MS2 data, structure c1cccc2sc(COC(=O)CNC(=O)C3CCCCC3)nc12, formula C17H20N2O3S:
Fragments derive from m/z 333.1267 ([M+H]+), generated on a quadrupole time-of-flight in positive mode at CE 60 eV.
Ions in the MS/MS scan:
large (above 30% of base peak):
104.050; 148.023 [C8H6NS+]
medium (5-30%):
83.086 [C6H11+]; 108.004; 121.012; 150.020
small (below 5%):
77.039 [C6H5+]; 116.051
Collision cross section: 175.7
